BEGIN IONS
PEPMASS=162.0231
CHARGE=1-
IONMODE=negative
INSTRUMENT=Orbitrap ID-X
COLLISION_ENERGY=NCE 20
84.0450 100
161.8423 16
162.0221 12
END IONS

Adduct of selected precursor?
[M-H]-
Formula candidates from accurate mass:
C5H9NO3S (+0.4 ppm)
Molecular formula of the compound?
C5H9NO3S
From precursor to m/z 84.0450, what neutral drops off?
CH2O2S
Into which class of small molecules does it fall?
Organic acids and derivatives > Carboxylic acids and derivatives > Amino acids, peptides, and analogues
What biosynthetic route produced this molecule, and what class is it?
Amino acids and Peptides > Small peptides > Dipeptides
Substructures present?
carboxylic acid; amide; thiol
Elucidated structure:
C(CS)(NC(C)=O)C(=O)O
Identity:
N-Acetyl-D-cysteine
Taxonomic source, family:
Hominidae
